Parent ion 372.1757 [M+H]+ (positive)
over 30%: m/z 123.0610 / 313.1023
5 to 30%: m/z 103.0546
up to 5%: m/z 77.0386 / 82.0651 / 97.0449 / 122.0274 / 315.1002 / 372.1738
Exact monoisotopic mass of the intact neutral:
371.1679
Formula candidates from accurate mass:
C17H24ClF2N5 (-1.1 ppm), C17H26FN3O3S (+1.4 ppm), C15H30ClNO7 (-7.2 ppm); 67 CHNOPSFCl formulas within 10 ppm
MolecularFormula:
C17H26FN3O3S
Note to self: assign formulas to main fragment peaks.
313.1023 C14H18FN2O3S+, 123.0610 C8H8F+, 103.0546 C8H7+
Determine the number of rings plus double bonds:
6
Resolved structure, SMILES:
CCN(C)S(=O)(=O)N1CCC(C(=O)NCc2ccc(C)c(F)c2)CC1
Instrument:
Bruker timsTOF Pro 2
Which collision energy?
stepped 20/40/60 eV
Collision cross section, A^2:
184.4
